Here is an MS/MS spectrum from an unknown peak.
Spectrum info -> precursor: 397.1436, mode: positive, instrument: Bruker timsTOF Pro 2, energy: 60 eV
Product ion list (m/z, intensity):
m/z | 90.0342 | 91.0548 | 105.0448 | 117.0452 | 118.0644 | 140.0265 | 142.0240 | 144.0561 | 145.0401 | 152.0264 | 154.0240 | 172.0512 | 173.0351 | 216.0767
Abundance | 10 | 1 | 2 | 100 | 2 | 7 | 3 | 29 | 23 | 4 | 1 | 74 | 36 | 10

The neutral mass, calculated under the [M+H]+ assumption, is 397.1436 - 1.0073 = 396.1363 Da.
formula_candidates=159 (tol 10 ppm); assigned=C21H21ClN4O2; error=+2.6 ppm; rdbe=13
MS2 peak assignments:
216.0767 C11H10N3O2+, loss of C10H12ClN
173.0351 C9H5N2O2+, loss of C12H17ClN2
172.0512 C9H6N3O+, loss of C12H16ClNO
145.0401 C8H5N2O+, loss of C13H17ClN2O
144.0561 C8H6N3+, loss of C13H16ClNO2
117.0452 C7H5N2+, loss of C14H17ClN2O2
90.0342 C6H4N+, loss of C15H18ClN3O2
Best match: 4-(4-chlorophenyl)-2,2-dimethyl-1-[2-(pyridin-3-yl)-1,3-oxazole-4-carbonyl]piperazine (C21H21ClN4O2), SMILES CC1(C)CN(c2ccc(Cl)cc2)CCN1C(=O)c1coc(-c2cccnc2)n1
